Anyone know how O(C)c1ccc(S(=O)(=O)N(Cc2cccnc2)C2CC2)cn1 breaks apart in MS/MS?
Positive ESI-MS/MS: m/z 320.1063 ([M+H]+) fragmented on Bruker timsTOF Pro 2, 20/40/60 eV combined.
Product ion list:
+++ (above 30% of base peak): 106.065 133.076 320.107
++ (5-30%): 79.042 92.050 93.058 119.061 120.081 132.069 147.092 148.099
+ (below 5%): 156.012
Collision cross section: 175.9
